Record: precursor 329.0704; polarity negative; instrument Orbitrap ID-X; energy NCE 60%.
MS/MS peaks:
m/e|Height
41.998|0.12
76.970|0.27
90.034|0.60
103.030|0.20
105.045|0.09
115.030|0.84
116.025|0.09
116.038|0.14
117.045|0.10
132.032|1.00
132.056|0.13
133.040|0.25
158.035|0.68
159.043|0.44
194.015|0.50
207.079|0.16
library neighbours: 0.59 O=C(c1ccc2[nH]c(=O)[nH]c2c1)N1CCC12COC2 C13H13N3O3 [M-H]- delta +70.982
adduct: [M-H]-
candidate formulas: C12H12F2N4O5 (+0.3 ppm), C8H17ClFN6O3P (+1.3 ppm), C15H14N4O3S (-3.0 ppm), C14H22Cl2F2S (-3.2 ppm); 40 CHNOPSFCl formulas within 5 ppm
formula: C15H14N4O3S
precursor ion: C15H13N4O3S-
fragments: 159.043 C8H5N3O-, 158.035 C8H4N3O-, 132.056 C7H6N3-, 117.045 C7H5N2-, 116.038 C7H4N2-, 115.030 C7H3N2-, 90.034 C6H4N-, 76.970 CHO2S-
rdbe: 11
groups: aniline nitrogen; sulfonamide; benzene ring; pyridine
smiles: CS(=O)(=O)Nc1ccc(-c2nc(Cc3cccnc3)no2)cc1
